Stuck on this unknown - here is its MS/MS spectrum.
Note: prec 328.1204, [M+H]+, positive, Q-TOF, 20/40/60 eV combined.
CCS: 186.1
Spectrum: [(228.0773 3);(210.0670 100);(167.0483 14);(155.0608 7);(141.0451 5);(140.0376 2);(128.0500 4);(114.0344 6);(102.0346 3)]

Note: [M+H]+ assumed; M = 328.1204 - 1.0073 = 327.1131 Da.
At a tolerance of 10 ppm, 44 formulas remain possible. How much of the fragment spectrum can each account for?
C16H14FN5O2 -0.1 ppm, 100%
C17H18N3O2P -1.7 ppm, 100%
C19H13N5O +3.4 ppm, 98%
The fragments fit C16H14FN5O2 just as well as C19H13N5O, but the true formula is C19H13N5O (+3.4 ppm, RDBE 16).
Consistent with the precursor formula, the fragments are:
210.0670 C12H8N3O+, loss of C7H6N2
155.0608 C10H7N2+, loss of C9H7N3O
This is 3-[5-methyl-3-(3-phenyl-1,2,4-oxadiazol-5-yl)-1H-pyrazol-1-yl]benzonitrile (C19H13N5O): N#Cc1cccc(-n2nc(-c3nc(-c4ccccc4)no3)cc2C)c1
